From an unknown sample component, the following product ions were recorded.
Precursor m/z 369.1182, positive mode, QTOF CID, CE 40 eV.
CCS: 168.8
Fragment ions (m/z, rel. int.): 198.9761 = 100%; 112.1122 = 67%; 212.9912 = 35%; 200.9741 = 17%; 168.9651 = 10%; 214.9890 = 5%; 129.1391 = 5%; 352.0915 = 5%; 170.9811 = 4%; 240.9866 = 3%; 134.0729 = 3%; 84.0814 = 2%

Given [M+H]+, one obtains M = 369.1182 - 1.0073 = 368.1109 Da.
The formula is C17H25BrN2O2 (+2.7 ppm, RDBE 6).
Fragment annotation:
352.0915 C17H23BrNO2+, loss of ammonia (H3N)
240.9866 C10H10BrO2+, loss of C7H16N2
212.9912 C9H10BrO+, loss of C8H16N2O
198.9761 C8H8BrO+, loss of C9H18N2O
170.9811 C7H8Br+, loss of C10H18N2O2
168.9651 C7H6Br+, loss of C10H20N2O2
129.1391 C7H17N2+, loss of C10H9BrO2
112.1122 C7H14N+, loss of C10H12BrNO2
Annotation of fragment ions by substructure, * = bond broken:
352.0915 *C(C)C1CCCN(C(=O)CCc2cc(Br)ccc2OC)C1
240.9866 *C(=O)CCc1cc(Br)ccc1OC
212.9912 *CCc1cc(Br)ccc1OC
198.9761 *Cc1cc(Br)ccc1OC
Structure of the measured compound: 1-[3-(1-aminoethyl)piperidin-1-yl]-3-(5-bromo-2-methoxyphenyl)propan-1-one, C17H25BrN2O2, O(C)c1ccc(Br)cc1CCC(=O)N1CCCC(C(C)N)C1.
Isomers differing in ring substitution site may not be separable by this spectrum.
